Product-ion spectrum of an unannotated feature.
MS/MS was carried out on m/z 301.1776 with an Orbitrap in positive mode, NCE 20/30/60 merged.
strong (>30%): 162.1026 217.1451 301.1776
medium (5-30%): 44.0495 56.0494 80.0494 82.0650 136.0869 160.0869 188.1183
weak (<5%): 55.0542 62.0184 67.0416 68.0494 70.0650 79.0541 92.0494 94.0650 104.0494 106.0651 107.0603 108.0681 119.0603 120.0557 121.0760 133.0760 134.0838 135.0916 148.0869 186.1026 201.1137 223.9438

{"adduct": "[M+H]+", "neutral_mass": "300.1699", "fragments": "217.1451 C12H17N4+; 188.1183 C11H14N3+; 162.1026 C9H12N3+; 160.0869 C9H10N3+; 136.0869 C7H10N3+; 82.0650 C5H8N+; 80.0494 C5H6N+; 44.0495 C2H6N+", "formula": "C15H20N6O", "smiles": "o1nc(CN2CCN(c3ccc(C4CC4)nn3)CC2)nc1C"}
